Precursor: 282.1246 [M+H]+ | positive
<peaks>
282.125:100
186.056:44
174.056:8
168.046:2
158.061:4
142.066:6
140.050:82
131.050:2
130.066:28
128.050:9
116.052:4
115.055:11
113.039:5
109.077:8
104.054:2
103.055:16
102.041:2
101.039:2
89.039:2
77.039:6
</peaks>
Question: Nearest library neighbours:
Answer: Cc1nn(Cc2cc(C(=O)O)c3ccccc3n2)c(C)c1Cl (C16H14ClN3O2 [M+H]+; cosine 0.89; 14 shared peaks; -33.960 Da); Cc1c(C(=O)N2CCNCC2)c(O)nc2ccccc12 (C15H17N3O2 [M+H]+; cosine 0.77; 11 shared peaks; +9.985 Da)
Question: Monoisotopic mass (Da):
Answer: 281.1164
Question: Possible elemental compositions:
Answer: C10H21Cl2N5 (-0.3 ppm), C13H16FN3O3 (-0.9 ppm), C7H17FN7O2P (+2.8 ppm), C16H15N3O2 (+3.2 ppm), C13H19ClF3N (+5.4 ppm); 21 CHNOPSFCl formulas within 10 ppm
Question: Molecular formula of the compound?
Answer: C16H15N3O2
Question: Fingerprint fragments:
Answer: 77.039 = phenyl
Question: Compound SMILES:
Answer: Cc1cc(C)n(Cc2cc(C(=O)O)c3ccccc3n2)n1
Question: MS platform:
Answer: Bruker timsTOF Pro 2
Question: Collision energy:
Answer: 20/40/60 eV combined
Question: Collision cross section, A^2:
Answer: 165.1
